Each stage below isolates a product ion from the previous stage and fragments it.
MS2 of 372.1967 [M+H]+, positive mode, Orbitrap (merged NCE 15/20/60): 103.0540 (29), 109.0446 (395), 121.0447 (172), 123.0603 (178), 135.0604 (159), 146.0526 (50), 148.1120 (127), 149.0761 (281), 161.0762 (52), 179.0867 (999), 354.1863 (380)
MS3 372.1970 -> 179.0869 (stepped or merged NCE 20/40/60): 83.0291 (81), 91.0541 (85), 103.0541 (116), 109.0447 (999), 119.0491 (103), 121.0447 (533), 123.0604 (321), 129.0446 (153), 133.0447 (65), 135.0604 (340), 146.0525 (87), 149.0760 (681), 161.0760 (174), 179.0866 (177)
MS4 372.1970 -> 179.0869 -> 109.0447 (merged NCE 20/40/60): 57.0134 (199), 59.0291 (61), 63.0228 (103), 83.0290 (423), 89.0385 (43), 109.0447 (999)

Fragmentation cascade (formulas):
C22H27FNO3+ -(C11H15NO2)-> C11H12FO+ -(C4H6O)-> C7H6F+
Formula: C22H26FNO3
Smiles: c1(C(O)CNC(=O)C2(c3ccc(F)cc3)CCOCC2)cc(C)cc(C)c1
